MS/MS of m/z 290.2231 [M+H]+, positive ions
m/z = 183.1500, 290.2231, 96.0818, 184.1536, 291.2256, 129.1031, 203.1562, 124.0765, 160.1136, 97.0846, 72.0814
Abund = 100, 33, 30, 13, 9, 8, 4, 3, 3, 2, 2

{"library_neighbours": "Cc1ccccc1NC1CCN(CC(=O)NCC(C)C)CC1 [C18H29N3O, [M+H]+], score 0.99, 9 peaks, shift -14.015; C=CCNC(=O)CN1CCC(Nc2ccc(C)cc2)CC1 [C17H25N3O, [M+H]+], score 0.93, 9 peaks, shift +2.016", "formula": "C17H27N3O", "smiles": "CCCNC(=O)CN1CCC(Nc2ccc(C)cc2)CC1", "instrument": "Bruker timsTOF Pro 2", "collision_energy": "20 eV", "ccs": "175.5"}
